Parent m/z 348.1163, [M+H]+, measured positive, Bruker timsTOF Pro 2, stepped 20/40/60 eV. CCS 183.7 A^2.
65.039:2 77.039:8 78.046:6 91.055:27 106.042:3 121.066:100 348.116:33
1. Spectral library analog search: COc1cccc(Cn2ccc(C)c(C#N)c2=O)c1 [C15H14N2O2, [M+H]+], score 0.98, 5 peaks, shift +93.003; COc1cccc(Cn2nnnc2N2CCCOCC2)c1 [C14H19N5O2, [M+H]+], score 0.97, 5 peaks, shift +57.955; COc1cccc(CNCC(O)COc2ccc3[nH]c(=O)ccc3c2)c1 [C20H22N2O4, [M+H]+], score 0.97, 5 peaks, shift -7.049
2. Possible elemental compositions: C17H15F2N3O3 (+2.5 ppm), C11H26ClN3O3S2 (-4.0 ppm), C12H16ClF2N7O (+5.0 ppm), C12H15F6N3O2 (+6.3 ppm), C12H18FN5O4S (+7.7 ppm); 79 CHNOPSFCl formulas within 10 ppm
3. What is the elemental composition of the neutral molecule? C17H15F2N3O3
4. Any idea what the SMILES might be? COc1cccc(CNc2nnc(-c3cccc(OC(F)F)c3)o2)c1
